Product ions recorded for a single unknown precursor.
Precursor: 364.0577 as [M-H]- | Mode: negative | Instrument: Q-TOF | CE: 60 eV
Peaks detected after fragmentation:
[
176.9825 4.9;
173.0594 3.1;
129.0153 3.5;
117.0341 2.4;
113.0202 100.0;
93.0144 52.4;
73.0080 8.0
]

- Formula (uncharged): C16H13F2N3O3S
- Structure, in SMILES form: COc1ccccc1-c1cc(NS(=O)(=O)c2cc(F)cc(F)c2)[nH]n1
- Compound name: 3,5-difluoro-N-[3-(2-methoxyphenyl)-1H-pyrazol-5-yl]benzene-1-sulfonamide
